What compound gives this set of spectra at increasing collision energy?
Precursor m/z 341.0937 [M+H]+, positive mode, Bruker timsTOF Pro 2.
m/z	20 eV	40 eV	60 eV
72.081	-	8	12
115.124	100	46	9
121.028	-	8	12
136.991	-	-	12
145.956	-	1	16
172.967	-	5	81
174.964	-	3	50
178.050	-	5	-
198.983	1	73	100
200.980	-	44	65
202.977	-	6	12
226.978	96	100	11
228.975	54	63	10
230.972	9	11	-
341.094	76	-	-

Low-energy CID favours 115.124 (C6H15N2+), whereas high-energy CID favours 198.983 (C8H5Cl2N2+).
Neutral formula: C15H18Cl2N4O
Annotated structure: CC1CN(C)CCN1C(=O)Cc1cn2cc(Cl)cc(Cl)c2n1
Known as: 2-{6,8-dichloroimidazo[1,2-a]pyridin-2-yl}-1-(2,4-dimethylpiperazin-1-yl)ethan-1-one
